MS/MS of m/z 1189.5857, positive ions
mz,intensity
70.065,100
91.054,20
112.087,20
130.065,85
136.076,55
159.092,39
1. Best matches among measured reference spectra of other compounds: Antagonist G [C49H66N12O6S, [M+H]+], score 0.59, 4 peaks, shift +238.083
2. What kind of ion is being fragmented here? [M+Na]+
3. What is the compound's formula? C56H78N16O12
4. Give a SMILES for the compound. C(c1cnc[nH]1)C(NC(=O)C1CCC(=O)N1)C(=O)NC(Cc1c[nH]c2ccccc12)C(=O)NC(CO)C(=O)NC(Cc1ccc(O)cc1)C(=O)NC(C)C(=O)NC(CC(C)C)C(=O)NC(CCCN=C(N)N)C(=O)N1CCCC1C(=O)NCC
5. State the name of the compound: Alarelin
6. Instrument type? Orbitrap ID-X
7. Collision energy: 60% (normalized)
